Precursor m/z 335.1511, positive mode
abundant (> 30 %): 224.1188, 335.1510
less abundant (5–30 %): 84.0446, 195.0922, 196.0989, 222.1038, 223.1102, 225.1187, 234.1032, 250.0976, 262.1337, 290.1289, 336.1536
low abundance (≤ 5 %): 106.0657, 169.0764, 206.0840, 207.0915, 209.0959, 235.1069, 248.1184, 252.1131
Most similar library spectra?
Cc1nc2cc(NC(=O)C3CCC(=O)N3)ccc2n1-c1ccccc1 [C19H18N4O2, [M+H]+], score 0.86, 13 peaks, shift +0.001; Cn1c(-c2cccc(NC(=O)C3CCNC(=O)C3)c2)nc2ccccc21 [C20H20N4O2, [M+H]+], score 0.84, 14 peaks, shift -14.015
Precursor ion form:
[M+H]+
Possible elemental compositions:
C19H18N4O2 (+2.5 ppm), C9H16F2N10O2 (+3.7 ppm), C15H24ClFN2O3 (-6.4 ppm), C16H19F5N2 (-9.0 ppm); 57 CHNOPSFCl formulas within 10 ppm
Provide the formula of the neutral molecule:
C19H18N4O2
Note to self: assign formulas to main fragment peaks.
250.0976 C15H12N3O+, 234.1032 C15H12N3+, 224.1188 C14H14N3+, 195.0922 C13H11N2+, 84.0446 C4H6NO+
Which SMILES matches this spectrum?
Cn1c(-c2cccc(NC(=O)C3CCC(=O)N3)c2)nc2ccccc21
MS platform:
Bruker timsTOF Pro 2
Collision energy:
20/40/60 eV combined
Collision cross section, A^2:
180.2
